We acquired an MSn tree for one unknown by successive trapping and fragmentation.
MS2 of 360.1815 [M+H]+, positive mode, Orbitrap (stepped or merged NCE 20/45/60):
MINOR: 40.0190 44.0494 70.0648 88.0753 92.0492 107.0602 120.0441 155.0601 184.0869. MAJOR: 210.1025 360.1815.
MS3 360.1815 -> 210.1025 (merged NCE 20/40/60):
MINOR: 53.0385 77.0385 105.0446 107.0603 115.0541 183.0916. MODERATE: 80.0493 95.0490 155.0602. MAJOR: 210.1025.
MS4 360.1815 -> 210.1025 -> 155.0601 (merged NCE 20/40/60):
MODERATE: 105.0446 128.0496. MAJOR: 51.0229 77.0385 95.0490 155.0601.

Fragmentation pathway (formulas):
C21H22N5O+ -(C8H10N2O)-> C13H12N3+ -(C3H5N)-> C10H7N2+
1. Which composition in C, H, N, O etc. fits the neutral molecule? C21H21N5O
2. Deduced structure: CN(C(=O)Cc1cccnc1)C1CN(c2ccc(-c3ccccc3)nn2)C1
